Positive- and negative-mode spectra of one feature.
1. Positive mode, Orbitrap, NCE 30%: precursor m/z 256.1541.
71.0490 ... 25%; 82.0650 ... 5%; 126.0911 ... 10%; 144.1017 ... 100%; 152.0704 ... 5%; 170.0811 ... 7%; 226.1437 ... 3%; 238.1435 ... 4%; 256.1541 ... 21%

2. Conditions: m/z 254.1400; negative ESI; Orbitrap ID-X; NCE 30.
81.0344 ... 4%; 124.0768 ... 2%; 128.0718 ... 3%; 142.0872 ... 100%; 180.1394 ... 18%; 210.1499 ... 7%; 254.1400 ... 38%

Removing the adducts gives 255.1468 from 256.1541 as [M+H]+; 255.1473 from 254.1400 as [M-H]-.
Q: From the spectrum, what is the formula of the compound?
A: C13H21NO4
Q: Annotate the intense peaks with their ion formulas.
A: from the [M-H]- precursor, 210.1499 C12H20NO2-, 180.1394 C11H18NO-, 142.0872 C7H12NO2-, 128.0718 C6H10NO2-, 81.0344 C5H5O-
Q: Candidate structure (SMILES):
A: C1CN(C(=O)CC2CCCO2)CCC1CC(=O)O
